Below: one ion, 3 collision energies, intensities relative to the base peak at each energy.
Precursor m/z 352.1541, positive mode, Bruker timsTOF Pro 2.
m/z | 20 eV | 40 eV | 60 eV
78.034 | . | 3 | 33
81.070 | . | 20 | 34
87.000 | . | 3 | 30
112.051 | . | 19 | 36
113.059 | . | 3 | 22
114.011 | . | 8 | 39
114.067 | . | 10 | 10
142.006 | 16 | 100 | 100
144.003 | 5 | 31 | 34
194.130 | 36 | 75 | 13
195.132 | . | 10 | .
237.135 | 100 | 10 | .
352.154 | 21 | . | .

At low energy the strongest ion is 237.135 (C11H17N4O2+), but at high energy 142.006 (C6H5ClNO+) outgrows it.
ADDUCT: [M+H]+
FRAGMENTS: 237.135 C11H17N4O2+, 194.130 C10H16N3O+, 142.006 C6H5ClNO+, 114.067 C4H8N3O+, 114.011 C5H5ClN+, 112.051 C4H6N3O+, 81.070 C6H9+, 78.034 C5H4N+
FORMULA: C16H22ClN5O2
SMILES: Cn1cc(Cl)cc1C(=O)NC1CCCCC1Cc1n[nH]c(=O)n1C
